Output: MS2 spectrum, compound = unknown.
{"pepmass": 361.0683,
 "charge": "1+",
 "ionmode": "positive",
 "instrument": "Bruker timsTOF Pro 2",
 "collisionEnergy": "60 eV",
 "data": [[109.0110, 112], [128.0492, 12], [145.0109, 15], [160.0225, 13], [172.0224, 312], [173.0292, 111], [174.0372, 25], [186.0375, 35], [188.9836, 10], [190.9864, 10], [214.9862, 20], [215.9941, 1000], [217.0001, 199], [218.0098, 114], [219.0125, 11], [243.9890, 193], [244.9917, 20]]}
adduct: [M+H]+
neutral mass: 360.0602
precursor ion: C17H17N2O3S2+
fragments: 243.9890 C12H6NOS2+, 215.9941 C11H6NS2+, 172.0224 C10H6NS+
formula: C17H16N2O3S2
rdbe: 11
groups: amide; benzene ring; thiophene; thiazole
name: 5-(1,3-benzothiazol-2-yl)-N-[(1,4-dioxan-2-yl)methyl]thiophene-2-carboxamide
smiles: O=C(NCC1COCCO1)c1ccc(-c2nc3ccccc3s2)s1
